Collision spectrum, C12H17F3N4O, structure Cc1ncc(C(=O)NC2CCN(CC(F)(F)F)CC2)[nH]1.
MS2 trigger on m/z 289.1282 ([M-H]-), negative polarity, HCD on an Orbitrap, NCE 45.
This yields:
mass/charge  Relative
81.0457      100
124.0518     9
269.1233     8
289.1295     7
41.9984      4
219.1262     3
249.1171     2
